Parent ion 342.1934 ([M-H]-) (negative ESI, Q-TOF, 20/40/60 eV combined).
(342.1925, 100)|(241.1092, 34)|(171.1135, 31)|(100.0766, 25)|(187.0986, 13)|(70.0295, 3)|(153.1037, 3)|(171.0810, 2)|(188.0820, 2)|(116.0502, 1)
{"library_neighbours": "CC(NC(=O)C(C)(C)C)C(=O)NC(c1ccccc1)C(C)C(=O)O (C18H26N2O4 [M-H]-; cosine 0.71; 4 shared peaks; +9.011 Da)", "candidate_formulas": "C18H25N5O2 (-0.4 ppm), C9H27FN9O2P (-0.8 ppm), C13H26ClN9 (+2.1 ppm), C13H25F4N5O (+3.4 ppm), C10H30ClN9S (-7.8 ppm); 27 CHNOPSFCl formulas within 10 ppm", "formula": "C18H25N5O2", "smiles": "Cc1nc(C(NC(=O)CCNC(=O)C(C)(C)C)c2ccccc2)n[nH]1"}
